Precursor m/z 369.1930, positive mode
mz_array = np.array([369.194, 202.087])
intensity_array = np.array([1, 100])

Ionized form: [M+H]+. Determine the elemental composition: C20H24N4O3. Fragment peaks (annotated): 202.087 C12H12NO2+. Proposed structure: COCCn1cc(C(=O)NC2(c3noc(C)n3)CCCC2)c2ccccc21. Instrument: Bruker timsTOF Pro 2. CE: 20 eV. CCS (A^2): 190.2.
